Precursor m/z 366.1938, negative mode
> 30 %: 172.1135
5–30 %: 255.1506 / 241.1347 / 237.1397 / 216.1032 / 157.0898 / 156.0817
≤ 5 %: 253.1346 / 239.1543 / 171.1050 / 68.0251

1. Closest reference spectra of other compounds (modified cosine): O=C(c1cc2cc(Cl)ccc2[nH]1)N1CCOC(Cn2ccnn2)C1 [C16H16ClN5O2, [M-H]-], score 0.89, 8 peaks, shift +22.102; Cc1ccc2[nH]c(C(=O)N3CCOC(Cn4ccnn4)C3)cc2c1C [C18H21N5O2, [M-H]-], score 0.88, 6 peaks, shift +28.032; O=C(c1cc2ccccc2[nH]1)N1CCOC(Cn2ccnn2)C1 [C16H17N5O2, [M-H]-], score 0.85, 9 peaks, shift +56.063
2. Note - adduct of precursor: [M-H]-
3. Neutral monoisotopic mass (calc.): 367.2008
4. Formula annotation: C20H25N5O2
5. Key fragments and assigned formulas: 255.1506 C16H19N2O-, 172.1135 C12H14N-, 157.0898 C11H11N-
6. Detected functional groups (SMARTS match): amide; benzene ring; indole; morpholine
7. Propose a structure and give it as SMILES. C1COC(Cn2ccnn2)CN1C(=O)c1cc2ccc(C(C)(C)C)cc2[nH]1
8. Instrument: Bruker timsTOF Pro 2
9. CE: 40 eV
10. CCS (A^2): 192.4
